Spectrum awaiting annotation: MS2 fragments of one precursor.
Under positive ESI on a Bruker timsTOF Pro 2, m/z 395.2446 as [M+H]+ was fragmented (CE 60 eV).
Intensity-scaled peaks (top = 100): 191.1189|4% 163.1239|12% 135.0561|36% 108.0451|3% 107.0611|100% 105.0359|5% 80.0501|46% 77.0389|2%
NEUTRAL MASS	394.2369
DIAGNOSTIC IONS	105.0359 = benzoyl
FORMULA	C23H30N4O2
SMILES	CC(C)Cn1ncc(C(=O)N2CCCN(C(=O)c3ccccc3)CC2)c1C1CC1
NAME	1-benzoyl-4-[5-cyclopropyl-1-(2-methylpropyl)-1H-pyrazole-4-carbonyl]-1,4-diazepane
